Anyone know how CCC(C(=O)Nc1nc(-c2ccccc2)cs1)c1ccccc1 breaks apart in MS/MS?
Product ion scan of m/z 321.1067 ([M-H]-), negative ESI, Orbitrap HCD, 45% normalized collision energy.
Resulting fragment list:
# Large
175.0326
# Medium
187.0865 71.9907 321.1051 133.0111 174.0244
